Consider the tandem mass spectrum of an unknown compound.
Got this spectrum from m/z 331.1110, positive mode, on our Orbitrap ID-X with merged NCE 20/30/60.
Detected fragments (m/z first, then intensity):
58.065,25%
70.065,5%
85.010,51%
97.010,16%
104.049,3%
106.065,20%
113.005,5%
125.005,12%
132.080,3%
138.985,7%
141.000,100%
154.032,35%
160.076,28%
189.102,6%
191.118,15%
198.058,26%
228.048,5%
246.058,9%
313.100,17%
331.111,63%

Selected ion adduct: [M+H]+
Neutral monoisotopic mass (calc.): 330.1038
Deduce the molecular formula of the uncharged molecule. C17H18N2O3S
RDB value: 10
Give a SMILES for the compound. CN(Cc1ccsc1C(=O)O)C1CCN(c2ccccc2)C1=O
